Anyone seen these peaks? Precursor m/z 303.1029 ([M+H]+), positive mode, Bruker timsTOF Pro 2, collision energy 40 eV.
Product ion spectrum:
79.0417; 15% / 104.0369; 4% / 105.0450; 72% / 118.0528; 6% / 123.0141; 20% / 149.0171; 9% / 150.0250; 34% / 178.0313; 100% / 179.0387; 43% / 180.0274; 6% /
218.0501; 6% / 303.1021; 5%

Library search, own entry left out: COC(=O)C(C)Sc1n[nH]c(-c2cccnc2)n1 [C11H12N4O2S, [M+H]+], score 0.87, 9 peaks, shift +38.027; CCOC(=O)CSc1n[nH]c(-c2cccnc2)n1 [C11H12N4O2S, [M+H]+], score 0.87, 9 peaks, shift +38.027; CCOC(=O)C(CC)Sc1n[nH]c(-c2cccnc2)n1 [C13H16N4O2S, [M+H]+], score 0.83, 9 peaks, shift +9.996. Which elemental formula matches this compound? C13H14N6OS. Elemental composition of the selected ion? C13H15N6OS+. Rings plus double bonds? 10. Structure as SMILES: CC(C)c1nc(CSc2n[nH]c(-c3cccnc3)n2)no1.
